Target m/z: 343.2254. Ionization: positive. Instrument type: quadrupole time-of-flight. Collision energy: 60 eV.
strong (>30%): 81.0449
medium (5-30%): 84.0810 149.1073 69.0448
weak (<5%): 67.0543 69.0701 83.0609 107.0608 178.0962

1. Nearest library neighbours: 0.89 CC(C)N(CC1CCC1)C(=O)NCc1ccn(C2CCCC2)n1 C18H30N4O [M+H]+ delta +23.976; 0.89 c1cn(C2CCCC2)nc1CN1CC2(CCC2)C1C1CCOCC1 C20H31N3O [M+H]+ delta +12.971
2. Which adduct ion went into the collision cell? [M+H]+
3. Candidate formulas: C15H27FN6O2 (+0.5 ppm), C17H31ClN4O (-1.5 ppm), C18H26N6O (+3.8 ppm), C17H33F3OS (-6.7 ppm); 24 CHNOPSFCl formulas within 10 ppm
4. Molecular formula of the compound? C18H26N6O
5. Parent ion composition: C18H27N6O+
6. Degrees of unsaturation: 9
7. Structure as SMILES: O=C(NCc1ccn(C2CCCC2)n1)N1CCC(n2cccn2)CC1
